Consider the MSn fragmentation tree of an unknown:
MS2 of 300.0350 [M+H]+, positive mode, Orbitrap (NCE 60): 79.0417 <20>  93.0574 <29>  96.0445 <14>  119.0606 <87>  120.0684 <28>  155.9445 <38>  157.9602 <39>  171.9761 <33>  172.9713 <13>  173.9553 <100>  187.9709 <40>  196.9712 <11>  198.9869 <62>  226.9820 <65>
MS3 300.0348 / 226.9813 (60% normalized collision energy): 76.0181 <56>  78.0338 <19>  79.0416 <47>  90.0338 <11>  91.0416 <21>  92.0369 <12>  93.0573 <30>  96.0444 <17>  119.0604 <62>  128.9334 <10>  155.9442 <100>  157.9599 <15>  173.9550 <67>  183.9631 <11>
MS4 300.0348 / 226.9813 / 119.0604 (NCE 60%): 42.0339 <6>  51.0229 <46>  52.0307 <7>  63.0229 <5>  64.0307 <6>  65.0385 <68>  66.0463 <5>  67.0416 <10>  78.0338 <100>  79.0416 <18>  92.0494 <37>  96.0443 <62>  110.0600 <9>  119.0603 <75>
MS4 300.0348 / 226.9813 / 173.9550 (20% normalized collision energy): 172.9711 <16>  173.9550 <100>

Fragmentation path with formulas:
C11H15BrN3O2+, minus C3H7NO gives C8H8BrN2O+, minus CHBrO gives C7H7N2+
C11H15BrN3O2+, minus C3H7NO gives C8H8BrN2O+, minus C3H3N gives C5H5BrNO+
Formula	C11H14BrN3O2
Smiles	CN(C)c1ncc(Br)cc1C(=O)N1CC(O)C1
